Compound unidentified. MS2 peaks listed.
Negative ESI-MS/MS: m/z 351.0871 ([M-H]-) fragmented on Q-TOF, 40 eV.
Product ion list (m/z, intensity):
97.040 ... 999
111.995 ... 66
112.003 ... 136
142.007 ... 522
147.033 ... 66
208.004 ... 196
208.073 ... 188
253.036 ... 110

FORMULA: C15H17ClN4O4
SMILES: COc1ncc(C(=O)NC2COCC2Oc2cnn(C)c2)cc1Cl
